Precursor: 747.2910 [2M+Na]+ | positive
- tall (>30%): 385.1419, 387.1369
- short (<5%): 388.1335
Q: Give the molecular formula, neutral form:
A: C18H23ClN4O2
Q: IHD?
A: 9
Q: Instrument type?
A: Bruker timsTOF Pro 2
Q: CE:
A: 40 eV
Q: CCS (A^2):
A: 268.6
